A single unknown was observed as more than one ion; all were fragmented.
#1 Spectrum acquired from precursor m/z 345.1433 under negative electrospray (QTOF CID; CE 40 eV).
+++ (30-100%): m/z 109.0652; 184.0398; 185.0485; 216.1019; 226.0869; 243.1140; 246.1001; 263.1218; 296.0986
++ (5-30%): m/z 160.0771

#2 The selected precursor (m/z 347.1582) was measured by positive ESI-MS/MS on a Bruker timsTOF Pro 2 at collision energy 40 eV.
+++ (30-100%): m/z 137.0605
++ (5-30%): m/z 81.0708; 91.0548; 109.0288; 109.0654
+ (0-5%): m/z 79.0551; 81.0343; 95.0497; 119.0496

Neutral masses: 346.1506 from 345.1433 as [M-H]-, 346.1509 from 347.1582 as [M+H]+.
What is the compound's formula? C16H21F3N2O3. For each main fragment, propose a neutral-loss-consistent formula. from the [M-H]- precursor, 296.0986 C14H14F2N2O3-; 246.1001 C13H14N2O3-; 243.1140 C14H15N2O2-; 216.1019 C13H14NO2-; 109.0652 C7H9O-. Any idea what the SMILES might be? FC(F)(F)C1CCC(NC(C)=O)CN1C(=O)c1ccoc1CCC.
